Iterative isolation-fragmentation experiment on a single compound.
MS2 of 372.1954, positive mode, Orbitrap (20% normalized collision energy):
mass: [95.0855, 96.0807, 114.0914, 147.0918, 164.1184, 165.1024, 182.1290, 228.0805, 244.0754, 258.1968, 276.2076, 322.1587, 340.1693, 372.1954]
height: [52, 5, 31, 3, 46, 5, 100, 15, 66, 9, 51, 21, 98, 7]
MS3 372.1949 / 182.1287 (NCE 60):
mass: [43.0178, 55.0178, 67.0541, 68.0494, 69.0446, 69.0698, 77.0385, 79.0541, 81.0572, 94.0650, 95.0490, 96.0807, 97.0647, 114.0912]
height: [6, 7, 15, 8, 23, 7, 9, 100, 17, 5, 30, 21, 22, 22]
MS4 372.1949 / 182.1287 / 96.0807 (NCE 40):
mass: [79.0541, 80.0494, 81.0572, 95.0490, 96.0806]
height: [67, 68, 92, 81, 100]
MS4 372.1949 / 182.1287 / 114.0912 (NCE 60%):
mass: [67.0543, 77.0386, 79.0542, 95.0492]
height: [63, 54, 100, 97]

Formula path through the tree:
C17H30N3O4S+, minus C8H14O3S gives C9H16N3O+, minus C3H6N2O gives C6H10N+
C17H30N3O4S+, minus C8H14O3S gives C9H16N3O+, minus C3H4N2 gives C6H12NO+
Adduct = [M+H]+
Formula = C17H29N3O4S
Smiles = O(C)C1(CS(=O)(=O)NC2CC(Cn3cccn3)CC2O)CCCCC1
